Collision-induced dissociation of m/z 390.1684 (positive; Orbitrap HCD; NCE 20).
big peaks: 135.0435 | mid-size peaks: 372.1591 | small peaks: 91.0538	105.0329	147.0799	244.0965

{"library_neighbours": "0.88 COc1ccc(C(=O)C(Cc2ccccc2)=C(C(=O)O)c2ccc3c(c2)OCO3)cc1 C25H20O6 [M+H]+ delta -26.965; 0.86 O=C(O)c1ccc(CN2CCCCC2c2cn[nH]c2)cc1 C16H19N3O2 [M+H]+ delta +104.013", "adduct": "[M+H]+", "candidate_formulas": "C9H21F6N7O3 (+0.3 ppm), C19H32ClNOS2 (-0.7 ppm), C16H27N3O6S (-2.4 ppm), C24H23NO4 (-4.1 ppm); 49 CHNOPSFCl formulas within 5 ppm", "formula": "C24H23NO4", "fragments": "372.1591 C24H22NO3+; 135.0435 C8H7O2+; 105.0329 C7H5O+", "diagnostic_ions": "135.0435 = methylenedioxybenzyl or methoxybenzoyl, 105.0329 = benzoyl", "smiles": "CCC(Oc1cccc(NC(=O)c2cccc(OC)c2)c1)C(=O)c1ccccc1", "name": "N-[3-(1-benzoylpropoxy)phenyl]-3-methoxybenzamide"}
